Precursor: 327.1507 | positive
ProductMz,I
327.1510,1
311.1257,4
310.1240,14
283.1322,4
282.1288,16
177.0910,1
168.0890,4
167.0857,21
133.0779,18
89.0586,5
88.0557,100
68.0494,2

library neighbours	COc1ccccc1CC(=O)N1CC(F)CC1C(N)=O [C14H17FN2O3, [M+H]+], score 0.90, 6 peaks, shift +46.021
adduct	[M+H]+
formula	C19H19FN2O2
fragments	310.1240 C19H17FNO2+; 282.1288 C18H17FNO+; 167.0857 C13H11+; 133.0779 C5H10FN2O+; 88.0557 C4H7FN+
neutral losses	H3N (ammonia) to 310.1240; CH3NO (formamide (or NH3 + CO)) to 282.1288
groups	amide; benzene ring; pyrrolidine
smiles	NC(=O)C1CC(F)CN1C(=O)Cc1ccc(-c2ccccc2)cc1
instrument	Bruker timsTOF Pro 2
collision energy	20 eV
ccs	182.3
